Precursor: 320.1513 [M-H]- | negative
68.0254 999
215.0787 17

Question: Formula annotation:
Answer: C18H19N5O
Question: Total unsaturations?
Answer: 12
Question: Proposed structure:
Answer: Cc1ccc(CC(NC(=O)Cn2cncn2)c2ccccn2)cc1
Question: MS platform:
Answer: Bruker timsTOF Pro 2
Question: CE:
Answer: 40 eV
Question: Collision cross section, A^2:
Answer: 179.6
